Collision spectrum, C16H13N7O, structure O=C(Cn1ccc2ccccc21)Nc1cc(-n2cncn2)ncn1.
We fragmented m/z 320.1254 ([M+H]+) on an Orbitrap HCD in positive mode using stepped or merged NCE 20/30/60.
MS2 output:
- major: 130.0649 [C9H8N+]; 320.1254 [C16H14N7O+]
- moderate: 118.0649 [C8H8N+]; 136.0615; 148.0615 [C6H6N5+]; 158.0599 [C10H8NO+]; 163.0726 [C6H7N6+]; 175.0727 [C7H7N6+]; 176.0567; 203.0676 [C8H7N6O+]; 293.1146
- minor: 103.0539
